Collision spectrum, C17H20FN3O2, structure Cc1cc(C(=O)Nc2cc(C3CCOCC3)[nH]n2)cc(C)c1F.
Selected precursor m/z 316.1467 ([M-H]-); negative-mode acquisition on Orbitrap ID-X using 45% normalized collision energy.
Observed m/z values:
# large [above 30% of base peak]
162.0667,192.0771,316.1461
# medium [5-30%]
174.0667
# small [below 5%]
123.0610,203.0744
